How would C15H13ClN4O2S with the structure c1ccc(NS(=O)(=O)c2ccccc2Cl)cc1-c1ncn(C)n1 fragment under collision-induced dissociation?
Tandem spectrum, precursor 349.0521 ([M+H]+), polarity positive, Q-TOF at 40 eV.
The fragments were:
119.061/2, 146.072/13, 147.079/50, 173.082/29, 174.090/100
Ion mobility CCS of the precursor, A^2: 182.0
